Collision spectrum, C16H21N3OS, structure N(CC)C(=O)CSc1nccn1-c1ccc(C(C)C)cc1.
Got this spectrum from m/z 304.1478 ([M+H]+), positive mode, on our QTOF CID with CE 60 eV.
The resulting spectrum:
mz: 71.991, int: 25, annotation: C2H2NS+ / mz: 103.054, int: 25, annotation: C8H7+ / mz: 117.058, int: 36 / mz: 130.066, int: 100 / mz: 156.069, int: 49 / mz: 175.033, int: 56, annotation: C9H7N2S+ / mz: 189.049, int: 55, annotation: C10H9N2S+ / mz: 217.081, int: 22, annotation: C12H13N2S+
